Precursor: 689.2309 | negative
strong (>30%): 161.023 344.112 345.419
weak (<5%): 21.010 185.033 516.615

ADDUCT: [2M-H]-
NEUTRAL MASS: 345.1188
FORMULA: C16H18F3NO4
FRAGMENTS: 344.112 C16H17F3NO4-
INSTRUMENT: Bruker timsTOF Pro 2
COLLISION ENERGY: 60 eV
CCS: 250.0
